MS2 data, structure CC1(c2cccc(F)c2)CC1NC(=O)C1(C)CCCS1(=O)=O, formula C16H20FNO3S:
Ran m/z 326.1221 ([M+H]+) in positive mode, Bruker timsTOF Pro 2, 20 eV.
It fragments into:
over 30%:
149.077 [C10H10F+]	161.027 [C6H9O3S+]
5 to 30%:
178.054 [C6H12NO3S+]	190.054 [C7H12NO3S+]	326.122 [C16H21FNO3S+]
up to 5%:
109.045 [C7H6F+]	115.022 [C5H7OS+]	123.062 [C8H8F+]
Collision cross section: 170.9
